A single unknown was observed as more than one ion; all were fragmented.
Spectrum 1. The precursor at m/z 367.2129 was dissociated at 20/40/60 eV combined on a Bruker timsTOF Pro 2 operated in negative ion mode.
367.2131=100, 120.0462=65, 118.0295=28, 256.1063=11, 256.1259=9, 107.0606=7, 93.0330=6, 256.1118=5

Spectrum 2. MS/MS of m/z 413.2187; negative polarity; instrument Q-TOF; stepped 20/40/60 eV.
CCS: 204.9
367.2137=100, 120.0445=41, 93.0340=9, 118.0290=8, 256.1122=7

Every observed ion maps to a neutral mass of 368.2202 from 367.2129 as [M-H]-; 368.2205 from 413.2187 as [M+HCOO]-.
Question: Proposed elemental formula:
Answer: C21H28N4O2
Question: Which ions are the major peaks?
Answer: from the [M-H]- precursor, 256.1063 C14H14N3O2-; 120.0462 C7H6NO-; 118.0295 C7H4NO-; 107.0606 C6H7N2-; 93.0330 C6H5O-
Question: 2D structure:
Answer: CN1CCC2(CC1)CC(NC(=O)CCc1ccnn1C)c1ccccc1O2
Question: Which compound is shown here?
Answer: 3-(1-methyl-1H-pyrazol-5-yl)-N-{1'-methyl-3,4-dihydrospiro[1-benzopyran-2,4'-piperidin]-4-yl}propanamide
